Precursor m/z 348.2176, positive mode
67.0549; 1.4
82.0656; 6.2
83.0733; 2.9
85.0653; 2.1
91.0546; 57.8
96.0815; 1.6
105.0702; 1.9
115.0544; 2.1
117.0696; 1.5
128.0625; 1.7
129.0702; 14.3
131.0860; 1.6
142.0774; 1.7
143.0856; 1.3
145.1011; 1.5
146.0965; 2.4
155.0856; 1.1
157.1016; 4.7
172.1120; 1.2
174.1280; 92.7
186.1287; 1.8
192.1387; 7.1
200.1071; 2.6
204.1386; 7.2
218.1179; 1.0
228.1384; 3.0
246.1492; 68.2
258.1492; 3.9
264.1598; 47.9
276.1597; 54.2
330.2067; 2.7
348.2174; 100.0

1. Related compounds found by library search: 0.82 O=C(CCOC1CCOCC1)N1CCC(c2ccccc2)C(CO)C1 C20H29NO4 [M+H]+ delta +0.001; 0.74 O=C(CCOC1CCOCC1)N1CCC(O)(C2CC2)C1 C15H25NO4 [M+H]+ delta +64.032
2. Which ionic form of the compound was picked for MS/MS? [M+H]+
3. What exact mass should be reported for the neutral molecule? 347.2097
4. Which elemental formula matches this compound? C20H29NO4
5. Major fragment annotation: 276.1597 C16H22NO3+, 264.1598 C15H22NO3+, 246.1492 C15H20NO2+, 174.1280 C12H16N+, 91.0546 C7H7+
6. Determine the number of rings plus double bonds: 7
7. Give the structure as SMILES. O=C(CCOC1CCOCC1)N1CCCC(CO)(c2ccccc2)C1
8. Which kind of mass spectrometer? Bruker timsTOF Pro 2
9. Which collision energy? stepped 20/40/60 eV
10. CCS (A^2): 186.9
